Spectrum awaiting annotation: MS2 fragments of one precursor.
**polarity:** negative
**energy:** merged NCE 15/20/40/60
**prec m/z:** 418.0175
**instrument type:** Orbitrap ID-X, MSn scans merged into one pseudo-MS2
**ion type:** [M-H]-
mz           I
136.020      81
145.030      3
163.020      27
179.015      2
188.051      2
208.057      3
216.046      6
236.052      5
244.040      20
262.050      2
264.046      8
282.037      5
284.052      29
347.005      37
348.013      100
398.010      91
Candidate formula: C17H10F5NO4S. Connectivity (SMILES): N#Cc1cc(F)cc(Oc2ccc(S(=O)(=O)C(F)F)c3c2CC(F)(F)C3O)c1. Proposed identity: (Rac)-PT2399.
